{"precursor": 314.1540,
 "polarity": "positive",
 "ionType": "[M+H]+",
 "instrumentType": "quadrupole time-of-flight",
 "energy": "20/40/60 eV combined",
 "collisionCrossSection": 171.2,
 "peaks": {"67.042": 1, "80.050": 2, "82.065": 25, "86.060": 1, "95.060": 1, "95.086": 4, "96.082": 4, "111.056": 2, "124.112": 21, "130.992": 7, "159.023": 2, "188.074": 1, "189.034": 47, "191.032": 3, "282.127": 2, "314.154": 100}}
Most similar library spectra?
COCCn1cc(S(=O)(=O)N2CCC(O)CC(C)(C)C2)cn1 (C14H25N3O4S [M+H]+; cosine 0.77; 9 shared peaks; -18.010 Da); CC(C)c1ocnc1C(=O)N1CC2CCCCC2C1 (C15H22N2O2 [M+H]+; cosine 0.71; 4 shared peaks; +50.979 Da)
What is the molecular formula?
C14H23N3O3S
Which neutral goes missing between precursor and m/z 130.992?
C11H21NO
Structure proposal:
C1CC2(CCC2)CCN1S(=O)(=O)c1cnn(CCOC)c1
